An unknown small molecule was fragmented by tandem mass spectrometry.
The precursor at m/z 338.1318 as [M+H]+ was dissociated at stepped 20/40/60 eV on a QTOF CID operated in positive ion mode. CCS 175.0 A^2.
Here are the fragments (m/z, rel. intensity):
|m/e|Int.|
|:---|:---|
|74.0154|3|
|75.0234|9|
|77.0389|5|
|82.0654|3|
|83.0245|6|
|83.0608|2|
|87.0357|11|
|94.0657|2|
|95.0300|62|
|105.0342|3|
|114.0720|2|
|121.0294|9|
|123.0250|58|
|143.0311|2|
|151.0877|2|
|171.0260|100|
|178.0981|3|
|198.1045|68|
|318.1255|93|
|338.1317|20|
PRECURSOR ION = C16H18F2N3O3+
DIAGNOSTIC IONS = 77.0389 = phenyl
FORMULA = C16H17F2N3O3
RDBE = 9
SMILES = Cc1noc(C2CCN(C(=O)c3ccccc3OC(F)F)CC2)n1
